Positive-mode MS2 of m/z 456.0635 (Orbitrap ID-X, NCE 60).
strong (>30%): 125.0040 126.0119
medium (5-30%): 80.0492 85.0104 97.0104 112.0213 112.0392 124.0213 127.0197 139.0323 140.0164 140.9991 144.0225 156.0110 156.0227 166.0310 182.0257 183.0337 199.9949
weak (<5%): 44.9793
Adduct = [M+H]+
Candidate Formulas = C16H17N5O7S2 (-1.6 ppm), C12H19ClF4N5O3PS (-1.9 ppm), C12H16ClF5N5O4P (+3.0 ppm), C20H9F4N7S (-3.1 ppm), C24H19ClFNOS2 (-4.0 ppm); 177 CHNOPSFCl formulas within 5 ppm
Formula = C16H17N5O7S2
Fragments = 140.9991 C4H3N3OS+; 140.0164 C6H6NOS+; 126.0119 C4H4N3S+; 125.0040 C4H3N3S+; 112.0213 C5H6NS+
Class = Organoheterocyclic compounds > Lactams > Beta lactams
Name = cefotaxime
Smiles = CON=C(C(=O)NC1C(=O)N2C(C(=O)O)=C(COC(C)=O)CSC12)c1csc(N)n1
